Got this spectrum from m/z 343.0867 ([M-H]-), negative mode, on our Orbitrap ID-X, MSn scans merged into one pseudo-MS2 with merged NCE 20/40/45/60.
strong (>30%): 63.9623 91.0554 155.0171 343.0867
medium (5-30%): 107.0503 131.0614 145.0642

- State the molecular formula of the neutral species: C16H16N4O3S
- Structure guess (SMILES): Cc1ccc(S(=O)(=O)Nc2cccc(-n3cn[nH]c3=O)c2C)cc1
